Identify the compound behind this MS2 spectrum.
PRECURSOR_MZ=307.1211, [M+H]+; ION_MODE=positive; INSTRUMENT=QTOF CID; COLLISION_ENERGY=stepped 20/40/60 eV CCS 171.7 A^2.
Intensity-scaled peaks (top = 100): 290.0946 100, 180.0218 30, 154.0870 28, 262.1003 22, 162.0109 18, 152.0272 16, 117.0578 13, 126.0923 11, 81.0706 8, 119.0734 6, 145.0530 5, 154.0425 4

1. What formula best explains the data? C16H19ClN2O2
2. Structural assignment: c1cc2c(cc1Cl)CCN2C(=O)C1CCCC(C(N)=O)C1
